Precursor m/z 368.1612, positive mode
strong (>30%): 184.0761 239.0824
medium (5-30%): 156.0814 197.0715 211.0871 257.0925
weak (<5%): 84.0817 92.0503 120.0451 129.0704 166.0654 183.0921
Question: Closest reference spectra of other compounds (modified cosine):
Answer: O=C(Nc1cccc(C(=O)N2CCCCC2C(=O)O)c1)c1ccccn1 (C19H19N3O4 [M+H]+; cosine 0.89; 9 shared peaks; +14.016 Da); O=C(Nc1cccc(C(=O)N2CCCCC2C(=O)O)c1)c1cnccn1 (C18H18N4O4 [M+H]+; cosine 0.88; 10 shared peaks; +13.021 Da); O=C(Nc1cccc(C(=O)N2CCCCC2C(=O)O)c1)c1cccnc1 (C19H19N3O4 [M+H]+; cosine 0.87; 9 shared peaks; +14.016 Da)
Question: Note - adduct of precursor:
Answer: [M+H]+
Question: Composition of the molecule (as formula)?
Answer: C20H21N3O4
Question: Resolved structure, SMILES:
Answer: O=C(Cc1cccnc1)Nc1cccc(C(=O)N2CCCCC2C(=O)O)c1
Question: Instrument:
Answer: Bruker timsTOF Pro 2
Question: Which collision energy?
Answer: 40 eV
Question: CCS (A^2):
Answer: 183.4
